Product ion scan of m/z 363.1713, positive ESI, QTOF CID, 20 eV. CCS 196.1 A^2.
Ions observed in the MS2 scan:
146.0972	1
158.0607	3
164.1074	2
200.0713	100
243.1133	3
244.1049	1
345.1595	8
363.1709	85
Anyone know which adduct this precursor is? [M+H]+. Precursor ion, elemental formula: C22H23N2O3+. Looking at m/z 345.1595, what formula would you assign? C22H21N2O2+. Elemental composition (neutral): C22H22N2O3. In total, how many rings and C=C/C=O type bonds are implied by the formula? 13. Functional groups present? amide; benzene ring; morpholine. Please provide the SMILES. O=C(CCc1ncc(-c2ccccc2)o1)N1CCOC(c2ccccc2)C1. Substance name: 3-(5-phenyl-1,3-oxazol-2-yl)-1-(2-phenylmorpholin-4-yl)propan-1-one.
